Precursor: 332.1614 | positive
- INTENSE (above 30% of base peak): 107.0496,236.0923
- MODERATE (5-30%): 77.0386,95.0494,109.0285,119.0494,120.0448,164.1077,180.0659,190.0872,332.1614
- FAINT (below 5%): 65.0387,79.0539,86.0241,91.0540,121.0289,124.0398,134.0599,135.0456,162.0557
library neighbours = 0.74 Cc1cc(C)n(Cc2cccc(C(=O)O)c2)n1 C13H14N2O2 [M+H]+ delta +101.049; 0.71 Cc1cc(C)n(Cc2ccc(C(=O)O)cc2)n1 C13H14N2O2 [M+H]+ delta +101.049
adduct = [M+H]+
formula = C17H21N3O4
fragments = 236.0923 C12H14NO4+, 190.0872 C11H12NO2+, 180.0659 C9H10NO3+, 164.1077 C10H14NO+, 120.0448 C7H6NO+, 109.0285 C6H5O2+, 95.0494 C6H7O+, 77.0386 C6H5+
smiles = Cc1cc(C)n(Cc2ccc(C(=O)NC3(CC(=O)O)CCC3)o2)n1
name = 2-(1-{5-[(3,5-dimethyl-1H-pyrazol-1-yl)methyl]furan-2-amido}cyclobutyl)acetic acid
instrument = Bruker timsTOF Pro 2
collision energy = stepped 20/40/60 eV
ccs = 179.1
